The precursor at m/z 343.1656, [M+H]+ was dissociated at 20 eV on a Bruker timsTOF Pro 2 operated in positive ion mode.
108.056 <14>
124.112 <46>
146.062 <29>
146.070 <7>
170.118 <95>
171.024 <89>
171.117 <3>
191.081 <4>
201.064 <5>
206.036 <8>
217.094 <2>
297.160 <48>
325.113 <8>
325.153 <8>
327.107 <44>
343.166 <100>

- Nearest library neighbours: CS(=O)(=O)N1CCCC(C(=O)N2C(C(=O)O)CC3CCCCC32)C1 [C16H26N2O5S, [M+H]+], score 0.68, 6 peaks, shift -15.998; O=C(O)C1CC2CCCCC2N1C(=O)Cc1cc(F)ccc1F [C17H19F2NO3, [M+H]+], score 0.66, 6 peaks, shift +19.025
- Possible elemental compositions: C19H22N2O4 (+1.1 ppm), C11H26N4O6S (+3.0 ppm), C10H21F3N8S (+6.2 ppm); 57 CHNOPSFCl formulas within 10 ppm
- Which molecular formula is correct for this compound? C19H22N2O4
- Determine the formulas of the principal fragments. 325.153 C19H21N2O3+; 297.160 C18H21N2O2+; 191.081 C10H11N2O2+; 170.118 C9H16NO2+; 146.062 C9H8NO+; 124.112 C8H14N+; 108.056 C7H8O+
- Unsaturation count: 10
- Which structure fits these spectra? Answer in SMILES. O=C1CC(C(=O)N2C(C(=O)O)CC3CCCCC32)c2ccccc2N1
